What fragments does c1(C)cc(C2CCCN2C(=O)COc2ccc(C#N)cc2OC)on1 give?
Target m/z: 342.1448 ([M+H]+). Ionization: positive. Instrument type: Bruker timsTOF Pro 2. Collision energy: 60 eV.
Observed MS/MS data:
strong (>30%): 147.0318 [C8H5NO2+] 146.0240 [C8H4NO2+] 70.0650 [C4H8N+] 124.0764 [C7H10NO+]
medium (5-30%): 68.0494 [C4H6N+] 83.0731 [C5H9N+] 97.0524 [C5H7NO+] 96.0443 [C5H6NO+] 82.0285 [C4H4NO+] 77.0384 [C6H5+] 94.0653 [C6H8N+] 93.0579 [C6H7N+] 82.0647 [C5H8N+] 108.0810 [C7H10N+] 136.0762 [C8H10NO+] 69.0574 [C4H7N+]
